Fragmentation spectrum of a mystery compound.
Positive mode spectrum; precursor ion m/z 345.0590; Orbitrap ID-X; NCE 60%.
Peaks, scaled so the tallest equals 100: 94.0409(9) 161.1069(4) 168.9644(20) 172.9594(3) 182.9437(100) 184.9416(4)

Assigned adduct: [M+H]+. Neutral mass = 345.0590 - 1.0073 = 344.0517 Da.
The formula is C17H17BrN2O (-2.0 ppm, RDBE 10).
Product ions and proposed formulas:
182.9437 C7H4BrO+, loss of C10H14N2
161.1069 C10H13N2+, loss of C7H5BrO
Here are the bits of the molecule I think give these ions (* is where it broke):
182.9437 *C(=O)c1ccccc1Br
161.1069 *Nc1ccccc1N1CCCC1
Hence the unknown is O=C(Nc1ccccc1N1CCCC1)c1ccccc1Br, corresponding to C17H17BrN2O.
